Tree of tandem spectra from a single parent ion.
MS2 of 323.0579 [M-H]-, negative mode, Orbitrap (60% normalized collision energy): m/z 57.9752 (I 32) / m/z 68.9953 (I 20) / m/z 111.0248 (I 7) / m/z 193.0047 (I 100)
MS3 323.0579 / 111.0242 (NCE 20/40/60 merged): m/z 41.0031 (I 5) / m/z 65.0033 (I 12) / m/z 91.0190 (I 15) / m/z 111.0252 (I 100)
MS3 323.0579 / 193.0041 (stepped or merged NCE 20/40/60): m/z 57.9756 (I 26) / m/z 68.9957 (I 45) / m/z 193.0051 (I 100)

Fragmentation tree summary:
C14H10F3N4S-, minus C8H6N2 gives C6H4F3N2S-
Question: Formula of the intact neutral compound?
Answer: C14H11F3N4S
Question: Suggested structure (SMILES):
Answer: Cc1cc(C(F)(F)F)nc(SCc2nc3ccccc3[nH]2)n1
